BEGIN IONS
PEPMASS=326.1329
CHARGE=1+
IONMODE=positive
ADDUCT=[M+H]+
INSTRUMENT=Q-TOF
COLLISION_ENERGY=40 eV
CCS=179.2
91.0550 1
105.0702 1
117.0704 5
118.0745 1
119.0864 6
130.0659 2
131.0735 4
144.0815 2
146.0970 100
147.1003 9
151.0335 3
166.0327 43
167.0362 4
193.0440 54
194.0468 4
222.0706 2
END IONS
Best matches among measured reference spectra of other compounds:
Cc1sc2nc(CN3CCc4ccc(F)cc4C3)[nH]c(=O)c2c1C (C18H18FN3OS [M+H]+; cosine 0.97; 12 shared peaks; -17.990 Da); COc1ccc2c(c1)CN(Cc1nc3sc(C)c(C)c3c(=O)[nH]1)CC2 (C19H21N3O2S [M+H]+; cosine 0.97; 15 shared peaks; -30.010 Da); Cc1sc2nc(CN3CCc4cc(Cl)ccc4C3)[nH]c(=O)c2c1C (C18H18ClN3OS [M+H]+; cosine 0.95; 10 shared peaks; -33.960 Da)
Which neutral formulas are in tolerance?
C18H19N3OS (+2.3 ppm), C15H23N3OS2 (-8.1 ppm), C11H20FN3O7 (-8.9 ppm); 46 CHNOPSFCl formulas within 10 ppm
Anyone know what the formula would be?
C18H19N3OS
Structure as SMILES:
Cc1sc2nc(CN3CCc4ccccc4C3)[nH]c(=O)c2c1C
